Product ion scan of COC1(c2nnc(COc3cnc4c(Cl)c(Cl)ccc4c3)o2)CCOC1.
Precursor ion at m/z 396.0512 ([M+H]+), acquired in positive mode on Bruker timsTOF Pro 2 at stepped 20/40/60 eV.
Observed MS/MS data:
mz           height       annotation
97.029       73
101.060      36           C5H9O2+
150.011      39           C8H5ClN+
151.051      83           C7H7N2O2+
152.058      32
179.014      27
184.980      577
195.972      41           C9H4Cl2N+
197.988      54           C9H6Cl2N+
212.975      309
213.983      472          C9H6Cl2NO+
214.981      51
225.983      44           C10H6Cl2NO+
237.983      31
250.978      32
296.000      41           C12H8Cl2N3O2+
364.026      111          C16H12Cl2N3O3+
396.052      999          C17H16Cl2N3O4+
